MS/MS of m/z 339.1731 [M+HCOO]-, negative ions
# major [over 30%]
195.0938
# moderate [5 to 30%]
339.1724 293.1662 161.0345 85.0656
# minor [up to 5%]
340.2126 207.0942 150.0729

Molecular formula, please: C16H23FN2O2. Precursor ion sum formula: C17H24FN2O4-. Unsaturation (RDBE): 6. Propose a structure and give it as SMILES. O=C(NCCCc1cccc(F)c1)NCCC1(O)CCC1. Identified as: 1-[3-(3-fluorophenyl)propyl]-3-[2-(1-hydroxycyclobutyl)ethyl]urea. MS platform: Bruker timsTOF Pro 2. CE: 20/40/60 eV combined. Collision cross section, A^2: 183.5.
